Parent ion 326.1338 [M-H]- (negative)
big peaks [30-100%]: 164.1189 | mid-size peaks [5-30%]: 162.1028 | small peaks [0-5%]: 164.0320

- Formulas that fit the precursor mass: C18H21N3OS (+1.7 ppm), C13H21F4N3S (+5.6 ppm), C18H18FN3O2 (+8.5 ppm); 41 CHNOPSFCl formulas within 10 ppm
- Give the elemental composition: C18H21N3OS
- Fragment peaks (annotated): 164.1189 C9H14N3-, 162.1028 C9H12N3-
- Suggested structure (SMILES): C1C(c2cc(C)[nH]n2)CCCN1C(=O)C1CSc2ccccc21
- Instrument: Bruker timsTOF Pro 2
- Energy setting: 40 eV
- CCS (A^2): 175.4
